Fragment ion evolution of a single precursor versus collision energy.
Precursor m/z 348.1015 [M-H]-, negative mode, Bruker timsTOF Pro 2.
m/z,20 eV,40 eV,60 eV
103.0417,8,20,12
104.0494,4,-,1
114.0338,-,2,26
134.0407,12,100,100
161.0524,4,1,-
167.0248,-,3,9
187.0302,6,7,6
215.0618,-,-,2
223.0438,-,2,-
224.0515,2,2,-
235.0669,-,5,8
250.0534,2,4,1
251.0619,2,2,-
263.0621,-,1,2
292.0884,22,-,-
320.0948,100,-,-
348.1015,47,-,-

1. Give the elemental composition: C17H12FN7O
2. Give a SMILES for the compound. O=C(Nc1ccc(-c2nnn[nH]2)cc1)c1cc(F)ccc1-n1cccn1
